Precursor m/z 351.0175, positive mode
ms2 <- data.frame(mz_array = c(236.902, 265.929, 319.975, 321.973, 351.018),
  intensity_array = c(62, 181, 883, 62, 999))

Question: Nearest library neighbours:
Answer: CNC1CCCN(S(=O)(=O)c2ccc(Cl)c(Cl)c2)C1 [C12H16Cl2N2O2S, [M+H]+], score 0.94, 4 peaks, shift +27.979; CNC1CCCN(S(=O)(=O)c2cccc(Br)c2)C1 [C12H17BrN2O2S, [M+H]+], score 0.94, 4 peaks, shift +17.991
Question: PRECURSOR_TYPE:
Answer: [M+H]+
Question: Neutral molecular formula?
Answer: C12H16BrFN2O2S
Question: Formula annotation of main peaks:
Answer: 319.975 C11H12BrFNO2S+; 265.929 C7H6BrFNO2S+; 236.902 C6H3BrFO2S+
Question: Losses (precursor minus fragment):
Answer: CH5N (methylamine) to 319.975
Question: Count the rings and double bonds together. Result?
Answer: 5
Question: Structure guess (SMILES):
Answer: c1c(F)ccc(S(=O)(=O)N2CCCC(NC)C2)c1Br
Question: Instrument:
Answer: Bruker timsTOF Pro 2
Question: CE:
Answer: 20 eV
Question: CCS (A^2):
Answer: 164.4
